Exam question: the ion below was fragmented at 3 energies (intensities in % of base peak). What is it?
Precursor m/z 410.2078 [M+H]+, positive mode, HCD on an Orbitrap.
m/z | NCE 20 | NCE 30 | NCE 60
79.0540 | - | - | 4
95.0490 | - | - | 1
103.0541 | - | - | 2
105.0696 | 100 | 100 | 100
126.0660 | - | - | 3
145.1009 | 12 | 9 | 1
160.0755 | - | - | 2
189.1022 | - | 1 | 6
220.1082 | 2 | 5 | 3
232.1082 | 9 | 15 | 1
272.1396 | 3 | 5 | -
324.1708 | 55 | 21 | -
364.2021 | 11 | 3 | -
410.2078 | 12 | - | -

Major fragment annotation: 364.2021 C22H26N3O2+; 324.1708 C19H22N3O2+; 232.1082 C12H14N3O2+; 145.1009 C11H13+; 105.0696 C8H9+
What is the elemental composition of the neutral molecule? C23H27N3O4
Tentative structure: Cc1ccc(Cn2nc(CCCc3ccc(OC(C)(C)C(=O)O)cc3)[nH]c2=O)cc1
